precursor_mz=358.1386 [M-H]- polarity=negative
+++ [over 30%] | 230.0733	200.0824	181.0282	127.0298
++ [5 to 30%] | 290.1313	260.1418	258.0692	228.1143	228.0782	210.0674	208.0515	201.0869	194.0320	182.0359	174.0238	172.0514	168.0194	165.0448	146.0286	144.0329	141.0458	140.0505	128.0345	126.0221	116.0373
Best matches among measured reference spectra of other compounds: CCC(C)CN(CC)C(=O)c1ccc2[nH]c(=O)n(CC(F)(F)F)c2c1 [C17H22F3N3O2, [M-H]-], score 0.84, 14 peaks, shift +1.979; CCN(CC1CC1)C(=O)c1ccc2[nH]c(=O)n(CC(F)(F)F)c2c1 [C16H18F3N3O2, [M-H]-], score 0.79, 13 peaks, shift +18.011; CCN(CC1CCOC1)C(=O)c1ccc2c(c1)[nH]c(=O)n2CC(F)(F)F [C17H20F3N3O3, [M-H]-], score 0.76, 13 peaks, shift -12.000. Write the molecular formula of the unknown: C16H20F3N3O3. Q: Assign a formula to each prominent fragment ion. 290.1313 C15H17FN3O2-; 228.1143 C13H14N3O-; 210.0674 C12H8N3O-; 200.0824 C11H10N3O-; 182.0359 C10H4N3O-; 174.0238 C9H3FN2O-; 127.0298 C8H3N2-; 126.0221 C8H2N2-. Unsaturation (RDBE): 7. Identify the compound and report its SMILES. CCN(CC(C)OC)C(=O)c1ccc2c(c1)[nH]c(=O)n2CC(F)(F)F. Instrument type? Bruker timsTOF Pro 2. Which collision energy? 60 eV. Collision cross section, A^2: 182.8.
